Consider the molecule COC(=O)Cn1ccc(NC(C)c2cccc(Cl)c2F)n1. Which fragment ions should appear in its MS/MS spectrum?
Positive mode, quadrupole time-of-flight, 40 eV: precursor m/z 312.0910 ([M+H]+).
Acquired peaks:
 Peak m/z Rel. Int.       ion
   69.045         4   C3H5N2+
   79.029         2   C4H3N2+
   96.056       100   C4H6N3+
  101.039        12     C8H5+
  102.046         9
  121.045        19    C8H6F+
  122.072        12   C6H8N3+
  137.016        16   C8H6Cl+
  156.077         5 C6H10N3O2+
  157.022        48  C8H7ClF+
  182.093         5 C8H12N3O2+
  217.040         2
  252.070         4 C12H12ClFN3+
CCS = 164.8
